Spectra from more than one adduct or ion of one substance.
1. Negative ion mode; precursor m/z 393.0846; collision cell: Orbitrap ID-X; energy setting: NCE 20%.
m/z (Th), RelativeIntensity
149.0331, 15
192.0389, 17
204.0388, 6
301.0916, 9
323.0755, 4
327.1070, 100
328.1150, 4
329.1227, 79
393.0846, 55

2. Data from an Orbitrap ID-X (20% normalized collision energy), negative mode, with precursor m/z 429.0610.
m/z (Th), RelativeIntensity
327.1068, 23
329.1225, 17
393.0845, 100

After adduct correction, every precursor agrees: 394.0919 from 393.0846 as [M-H]-; 394.0916 from 429.0610 as [M+Cl]-.
1. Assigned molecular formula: C14H17F3N4O4S
2. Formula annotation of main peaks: from the [M+Cl]- precursor, 393.0845 C14H16F3N4O4S-, 329.1225 C14H16F3N4O2-, 327.1068 C14H14F3N4O2-
3. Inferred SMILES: CNC(=O)C1CCS(=O)(=O)C12CN(C(=O)c1n[nH]c(C(F)(F)F)c1C)C2
